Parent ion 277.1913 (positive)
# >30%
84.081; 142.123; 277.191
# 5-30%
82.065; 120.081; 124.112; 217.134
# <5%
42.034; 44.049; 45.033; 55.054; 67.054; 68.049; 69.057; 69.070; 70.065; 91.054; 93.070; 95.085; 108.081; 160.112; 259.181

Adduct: [M+H]+
Candidate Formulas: C16H24N2O2 (+0.9 ppm), C9H24N8S (-1.6 ppm), C13H25FN2O3 (-3.2 ppm), C11H25ClN6 (+4.0 ppm)
Formula: C16H24N2O2
Fragments: 142.123 C8H16NO+; 84.081 C5H10N+; 82.065 C5H8N+
Smiles: Cc1ccccc1NC(=O)CN1CCCC1CC(C)O
Instrument: Orbitrap ID-X
Collision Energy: merged NCE 20/30/60
